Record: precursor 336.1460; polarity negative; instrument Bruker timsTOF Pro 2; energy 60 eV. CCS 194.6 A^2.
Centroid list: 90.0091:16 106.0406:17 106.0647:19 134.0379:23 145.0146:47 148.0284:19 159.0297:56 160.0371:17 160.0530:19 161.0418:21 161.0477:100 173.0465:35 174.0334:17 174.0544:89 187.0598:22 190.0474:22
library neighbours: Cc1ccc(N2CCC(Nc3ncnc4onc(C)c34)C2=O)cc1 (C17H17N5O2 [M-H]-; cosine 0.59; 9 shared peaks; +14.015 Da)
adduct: [M-H]-
formula: C18H19N5O2
precursor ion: C18H18N5O2-
groups: lactam; benzene ring; pyrimidine
smiles: Cc1ccc(N2CCCC(Nc3ncnc4onc(C)c34)C2=O)cc1
